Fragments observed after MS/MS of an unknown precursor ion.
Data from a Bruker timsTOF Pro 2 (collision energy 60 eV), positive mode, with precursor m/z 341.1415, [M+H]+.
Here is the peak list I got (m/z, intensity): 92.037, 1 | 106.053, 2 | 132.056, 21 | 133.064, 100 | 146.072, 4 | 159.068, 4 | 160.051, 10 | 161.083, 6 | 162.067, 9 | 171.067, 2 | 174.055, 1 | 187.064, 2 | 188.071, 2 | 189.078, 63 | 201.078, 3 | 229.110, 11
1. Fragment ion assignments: 133.064 C9H9O+
2. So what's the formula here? C18H17FN4O2
3. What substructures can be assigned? amide; benzene ring; pyridine; pyrrolidine; imidazole; aryl fluoride
4. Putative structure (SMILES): Cn1cnc2cc(C(=O)N3CCC(Oc4ccc(F)cc4)C3)cnc21
